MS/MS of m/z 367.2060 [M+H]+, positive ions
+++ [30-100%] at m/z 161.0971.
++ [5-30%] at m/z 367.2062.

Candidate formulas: C19H30N2O3S (+2.8 ppm), C16H29ClF2N4O (-2.9 ppm), C18H29F3O4 (-8.4 ppm); 48 CHNOPSFCl formulas within 10 ppm. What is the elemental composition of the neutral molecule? C19H30N2O3S. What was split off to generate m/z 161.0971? C8H18N2O2S. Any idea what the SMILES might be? CC1(C)Cc2cc(CNC3CCN(CCS(C)(=O)=O)CC3)ccc2O1. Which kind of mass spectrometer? Bruker timsTOF Pro 2. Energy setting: 20 eV. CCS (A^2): 190.9.
